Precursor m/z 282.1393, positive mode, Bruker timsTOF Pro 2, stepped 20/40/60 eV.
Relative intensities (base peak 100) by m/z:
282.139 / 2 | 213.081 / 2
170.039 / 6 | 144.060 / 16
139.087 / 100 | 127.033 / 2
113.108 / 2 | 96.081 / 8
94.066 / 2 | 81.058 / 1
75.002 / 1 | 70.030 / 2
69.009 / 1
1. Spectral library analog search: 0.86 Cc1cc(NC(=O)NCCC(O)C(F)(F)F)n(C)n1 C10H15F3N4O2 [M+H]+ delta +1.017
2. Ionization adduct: [M+H]+
3. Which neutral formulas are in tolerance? C10H24N3O2PS (-2.4 ppm), C11H24ClN3OS (-3.0 ppm), C12H19N5OS (+3.5 ppm), C14H20ClN3O (+9.0 ppm); 19 CHNOPSFCl formulas within 10 ppm
4. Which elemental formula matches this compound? C12H19N5OS
5. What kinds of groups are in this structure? tertiary amine, urea
6. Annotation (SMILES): CC(C)c1nnc(NC(=O)NCCN2CC=CC2)s1
